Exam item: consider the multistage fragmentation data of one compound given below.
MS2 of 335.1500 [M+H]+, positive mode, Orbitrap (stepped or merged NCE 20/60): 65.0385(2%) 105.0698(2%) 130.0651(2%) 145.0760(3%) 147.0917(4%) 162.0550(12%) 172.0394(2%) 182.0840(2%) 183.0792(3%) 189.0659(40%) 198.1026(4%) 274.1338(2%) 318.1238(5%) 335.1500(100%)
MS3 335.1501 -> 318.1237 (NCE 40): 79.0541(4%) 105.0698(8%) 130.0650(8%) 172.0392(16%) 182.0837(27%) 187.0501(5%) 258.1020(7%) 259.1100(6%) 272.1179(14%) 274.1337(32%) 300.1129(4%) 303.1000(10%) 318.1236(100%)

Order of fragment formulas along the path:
C19H19N4O2+ -(H3N)-> C19H16N3O2+
FORMULA	C19H18N4O2
SMILES	Cc1cc(C)cc(Nc2nccc(Nc3ccc(C(=O)O)cc3)n2)c1
